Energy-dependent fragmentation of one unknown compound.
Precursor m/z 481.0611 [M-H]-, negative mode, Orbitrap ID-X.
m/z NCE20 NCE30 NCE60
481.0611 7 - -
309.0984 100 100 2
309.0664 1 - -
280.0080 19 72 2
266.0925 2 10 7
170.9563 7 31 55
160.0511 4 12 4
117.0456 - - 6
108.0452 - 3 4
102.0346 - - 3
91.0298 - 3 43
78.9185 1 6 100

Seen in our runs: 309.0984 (C16H13N4O3-) tops the low-energy scan, 78.9185 (Br-) tops the high-energy scan.
Question: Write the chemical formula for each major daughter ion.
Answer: 309.0984 C16H13N4O3-, 280.0080 C11H11BrN3O-, 266.0925 C15H12N3O2-, 170.9563 C5H4BrN2-, 160.0511 C8H6N3O-, 91.0298 C5H3N2-, 78.9185 Br-
Question: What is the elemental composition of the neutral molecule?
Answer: C21H19BrN6O3
Question: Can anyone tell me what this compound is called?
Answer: Complement factor D-IN-1
Question: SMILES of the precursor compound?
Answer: C12CC1CC(C(=O)Nc1cccc(Br)n1)N2C(=O)Cn1nc(C(N)=O)c2ccccc21
